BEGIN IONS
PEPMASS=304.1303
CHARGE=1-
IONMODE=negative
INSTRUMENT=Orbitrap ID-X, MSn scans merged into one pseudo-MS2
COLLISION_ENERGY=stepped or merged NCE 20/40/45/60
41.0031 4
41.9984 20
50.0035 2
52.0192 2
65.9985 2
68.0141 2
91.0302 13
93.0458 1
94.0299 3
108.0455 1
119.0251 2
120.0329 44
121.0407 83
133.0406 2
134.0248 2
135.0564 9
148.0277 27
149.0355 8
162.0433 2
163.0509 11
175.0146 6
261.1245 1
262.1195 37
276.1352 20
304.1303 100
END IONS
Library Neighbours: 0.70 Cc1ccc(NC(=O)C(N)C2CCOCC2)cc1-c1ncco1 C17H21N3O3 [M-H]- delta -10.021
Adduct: [M-H]-
Candidate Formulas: C15H19N3O4 (+0.1 ppm), C12H23ClF3NO2 (+2.1 ppm), C9H20N7O3P (+3.4 ppm), C10H19F4N3O3 (+4.3 ppm), C16H20FN3S (+4.5 ppm); 14 CHNOPSFCl formulas within 5 ppm
Formula: C15H19N3O4
Fragments: 276.1352 C14H18N3O3-; 262.1195 C13H16N3O3-; 163.0509 C8H7N2O2-; 148.0277 C7H4N2O2-; 121.0407 C6H5N2O-; 120.0329 C6H4N2O-; 91.0302 C5H3N2-; 41.9984 CNO-
Rdbe: 8
Smiles: NC(C(=O)Nc1ccc2c(c1)OCC(=O)N2)C1CCOCC1
